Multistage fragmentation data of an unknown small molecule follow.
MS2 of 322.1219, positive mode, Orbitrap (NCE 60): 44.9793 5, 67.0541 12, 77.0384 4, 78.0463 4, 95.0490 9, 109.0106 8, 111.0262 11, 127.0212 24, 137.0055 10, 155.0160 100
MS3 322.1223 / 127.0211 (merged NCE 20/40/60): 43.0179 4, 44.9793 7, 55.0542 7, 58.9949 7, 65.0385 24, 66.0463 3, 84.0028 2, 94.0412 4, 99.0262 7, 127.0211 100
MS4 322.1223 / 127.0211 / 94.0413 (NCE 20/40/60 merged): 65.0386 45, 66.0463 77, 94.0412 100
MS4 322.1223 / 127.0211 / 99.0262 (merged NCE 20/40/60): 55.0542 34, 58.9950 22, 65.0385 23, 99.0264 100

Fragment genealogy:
C15H20N3O3S+, minus C9H13N3O2 gives C6H7OS+, minus HS gives C6H6O+
C15H20N3O3S+, minus C9H13N3O2 gives C6H7OS+, minus CO gives C5H7S+
Q: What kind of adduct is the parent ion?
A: [M+H]+
Q: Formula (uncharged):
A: C15H19N3O3S
Q: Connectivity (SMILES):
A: Cc1noc(C2CCCN(Cc3cc(C(=O)O)sc3C)C2)n1
